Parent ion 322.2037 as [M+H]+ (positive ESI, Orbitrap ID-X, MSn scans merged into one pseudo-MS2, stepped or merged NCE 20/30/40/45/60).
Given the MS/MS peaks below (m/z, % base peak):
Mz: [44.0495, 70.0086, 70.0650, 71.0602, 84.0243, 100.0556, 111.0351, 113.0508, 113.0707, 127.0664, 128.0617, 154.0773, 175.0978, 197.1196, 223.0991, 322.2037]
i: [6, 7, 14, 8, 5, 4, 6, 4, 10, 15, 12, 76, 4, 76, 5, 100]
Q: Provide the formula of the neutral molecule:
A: C16H24FN5O
Q: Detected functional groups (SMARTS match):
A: urea; piperazine; pyrimidine; aryl fluoride
Q: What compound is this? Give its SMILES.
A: c1(C)ncnc(N2CCN(C(=O)NC3CCCCC3)CC2)c1F
